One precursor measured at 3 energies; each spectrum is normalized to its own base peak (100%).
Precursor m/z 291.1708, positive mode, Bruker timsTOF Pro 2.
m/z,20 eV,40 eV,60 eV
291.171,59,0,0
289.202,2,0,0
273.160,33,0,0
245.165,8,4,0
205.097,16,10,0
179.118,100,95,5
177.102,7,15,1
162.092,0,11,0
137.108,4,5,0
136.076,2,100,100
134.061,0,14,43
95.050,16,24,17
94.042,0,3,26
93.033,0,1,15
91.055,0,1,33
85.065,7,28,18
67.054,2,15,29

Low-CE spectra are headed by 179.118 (C10H15N2O+); high-CE spectra are headed by 136.076 (C8H10NO+).
{"adduct": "[M+H]+", "fragments": "273.160 C16H21N2O2+, 205.097 C11H13N2O2+, 179.118 C10H15N2O+, 177.102 C10H13N2O+, 162.092 C10H12NO+, 136.076 C8H10NO+, 134.061 C8H8NO+, 95.050 C6H7O+", "formula": "C16H22N2O3", "smiles": "O=C(N1CCN(c2cccc(O)c2)CC1)C1(O)CCCC1", "name": "3-[4-(1-hydroxycyclopentanecarbonyl)piperazin-1-yl]phenol"}
